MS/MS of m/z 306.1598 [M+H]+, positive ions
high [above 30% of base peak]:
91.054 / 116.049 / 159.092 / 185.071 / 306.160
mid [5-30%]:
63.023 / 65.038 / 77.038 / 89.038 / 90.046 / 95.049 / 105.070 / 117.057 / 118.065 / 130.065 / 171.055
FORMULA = C19H19N3O
FRAGMENTS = 185.071 C11H9N2O+; 159.092 C10H11N2+; 116.049 C8H6N+; 91.054 C7H7+; 89.038 C7H5+
SMILES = c1ccccc1-n1nc(C)cc1C(=O)Nc1cc(C)ccc1C
NAME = N-(2,5-dimethylphenyl)-3-methyl-1-phenyl-1H-pyrazole-5-carboxamide
INSTRUMENT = Orbitrap ID-X, MSn scans merged into one pseudo-MS2
COLLISION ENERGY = NCE 20/40/45/60 merged
